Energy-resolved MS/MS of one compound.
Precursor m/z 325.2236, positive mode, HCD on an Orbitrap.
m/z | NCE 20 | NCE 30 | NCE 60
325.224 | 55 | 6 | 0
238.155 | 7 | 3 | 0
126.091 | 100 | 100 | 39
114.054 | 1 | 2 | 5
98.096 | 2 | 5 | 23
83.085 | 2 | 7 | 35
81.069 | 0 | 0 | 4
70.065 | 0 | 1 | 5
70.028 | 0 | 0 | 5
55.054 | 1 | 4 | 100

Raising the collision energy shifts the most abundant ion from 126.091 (C7H12NO+) to 55.054 (C4H7+).
1. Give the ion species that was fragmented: [M+H]+
2. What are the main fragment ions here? 126.091 C7H12NO+; 98.096 C6H12N+; 83.085 C6H11+; 55.054 C4H7+
3. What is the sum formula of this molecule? C16H28N4O3
4. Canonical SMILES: O=C(N1CCCCCC1)N1CCN(C(=O)N2CCOCC2)CC1
